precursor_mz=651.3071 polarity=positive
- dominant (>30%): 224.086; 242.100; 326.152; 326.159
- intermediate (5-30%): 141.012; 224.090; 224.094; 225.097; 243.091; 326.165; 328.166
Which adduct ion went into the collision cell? [2M+H]+
Monoisotopic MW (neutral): 325.1489
Anyone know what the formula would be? C17H21F2NO3
SMILES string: O=C(c1cccc(F)c1F)N1CCC(OC2CCOCC2)CC1
Instrument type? Bruker timsTOF Pro 2
Which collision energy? 40 eV
Collision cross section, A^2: 267.4
